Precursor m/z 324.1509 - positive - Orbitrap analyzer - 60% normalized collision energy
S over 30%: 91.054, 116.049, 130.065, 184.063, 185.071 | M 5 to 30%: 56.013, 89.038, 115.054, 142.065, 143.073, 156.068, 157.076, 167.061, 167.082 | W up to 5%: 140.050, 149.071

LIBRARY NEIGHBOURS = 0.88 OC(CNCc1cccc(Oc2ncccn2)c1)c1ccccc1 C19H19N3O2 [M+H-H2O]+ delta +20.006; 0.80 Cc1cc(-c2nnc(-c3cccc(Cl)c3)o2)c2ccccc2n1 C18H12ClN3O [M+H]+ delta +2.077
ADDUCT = [M+H]+
NEUTRAL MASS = 323.1434
CANDIDATE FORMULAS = C19H18FN3O (+0.7 ppm), C7H21F3N7O2P (-3.2 ppm), C14H18F5N3 (+4.7 ppm); 19 CHNOPSFCl formulas within 5 ppm
FORMULA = C19H18FN3O
PRECURSOR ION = C19H19FN3O+
CLASS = Organooxygen compounds / Ethers
SMILES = Fc1ccccc1CCNCc1cccc(Oc2ncccn2)c1
